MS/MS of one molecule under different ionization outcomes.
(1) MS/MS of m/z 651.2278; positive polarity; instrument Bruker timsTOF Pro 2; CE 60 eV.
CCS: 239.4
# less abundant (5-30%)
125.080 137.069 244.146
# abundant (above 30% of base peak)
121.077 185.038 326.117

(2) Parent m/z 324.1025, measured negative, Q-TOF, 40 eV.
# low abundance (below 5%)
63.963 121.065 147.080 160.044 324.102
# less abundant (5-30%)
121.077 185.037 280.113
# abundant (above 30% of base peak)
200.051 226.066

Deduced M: 325.1103 from 651.2278 as [2M+H]+, 325.1098 from 324.1025 as [M-H]-.
Q: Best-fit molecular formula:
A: C14H19N3O4S
Q: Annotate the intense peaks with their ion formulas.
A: from the [2M+H]+ precursor, 326.117 C14H20N3O4S+, 121.077 C7H9N2+
Q: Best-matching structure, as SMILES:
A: CN(C)c1ccc(S(=O)(=O)N2C3CCC2C(C(=O)O)C3)cn1
